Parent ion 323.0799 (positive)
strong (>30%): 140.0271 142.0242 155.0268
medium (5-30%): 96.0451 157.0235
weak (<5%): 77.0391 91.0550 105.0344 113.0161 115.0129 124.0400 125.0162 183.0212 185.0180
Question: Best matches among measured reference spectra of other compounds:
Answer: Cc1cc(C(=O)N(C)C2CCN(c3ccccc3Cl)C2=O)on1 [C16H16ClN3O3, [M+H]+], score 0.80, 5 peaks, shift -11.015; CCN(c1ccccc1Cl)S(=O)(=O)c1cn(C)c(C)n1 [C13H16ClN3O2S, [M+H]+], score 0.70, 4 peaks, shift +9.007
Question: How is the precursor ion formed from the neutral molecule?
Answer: [M+H]+
Question: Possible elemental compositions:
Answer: C16H10F4N2O (-0.9 ppm), C15H15ClN2O4 (+1.8 ppm), C9H13F2N6O3P (-8.9 ppm), C16H18O3S2 (+9.0 ppm); 86 CHNOPSFCl formulas within 10 ppm
Question: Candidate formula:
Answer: C15H15ClN2O4
Question: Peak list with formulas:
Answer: 183.0212 C9H8ClO2+; 155.0268 C8H8ClO+; 140.0271 C7H7ClN+; 113.0161 C6H6Cl+; 96.0451 C5H6NO+; 91.0550 C7H7+; 77.0391 C6H5+
Question: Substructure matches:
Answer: ester, amide, methoxy, benzene ring, aryl chloride
Question: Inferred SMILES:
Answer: COC(=O)C(NC(=O)Cc1cc(C)on1)c1ccccc1Cl
Question: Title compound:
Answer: methyl 2-(2-chlorophenyl)-2-[2-(5-methyl-1,2-oxazol-3-yl)acetamido]acetate
Question: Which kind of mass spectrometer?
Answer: Bruker timsTOF Pro 2
Question: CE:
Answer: 40 eV
Question: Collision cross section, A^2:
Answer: 170.9
